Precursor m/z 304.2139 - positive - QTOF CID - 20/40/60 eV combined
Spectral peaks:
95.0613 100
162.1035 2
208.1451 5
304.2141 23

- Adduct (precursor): [M+H]+
- Mass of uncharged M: 303.2059
- Formula: C16H25N5O
- Assign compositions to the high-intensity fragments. 208.1451 C11H18N3O+; 95.0613 C5H7N2+
- Compute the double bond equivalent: 7
- Tentative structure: CCOCC1CN(Cc2cnn(C)c2)CC1c1cnn(C)c1
